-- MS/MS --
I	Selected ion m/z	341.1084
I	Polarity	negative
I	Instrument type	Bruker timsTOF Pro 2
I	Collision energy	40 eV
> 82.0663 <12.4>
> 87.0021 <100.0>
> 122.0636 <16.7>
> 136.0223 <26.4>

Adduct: [M-H]-
Neutral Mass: 342.1150
Candidate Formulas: C11H24Cl2N6S (-1.0 ppm), C17H18N4O2S (+1.8 ppm), C14H22N4O2S2 (-8.0 ppm), C14H14N8O3 (-9.4 ppm), C22H18N2S (-9.9 ppm); 78 CHNOPSFCl formulas within 10 ppm
Formula: C17H18N4O2S
Fragments: 87.0021 C2H3N2S-, 82.0663 C5H8N-
Smiles: Cc1ccc(C(C)NC(=O)NCc2nnc(-c3ccccc3)s2)o1
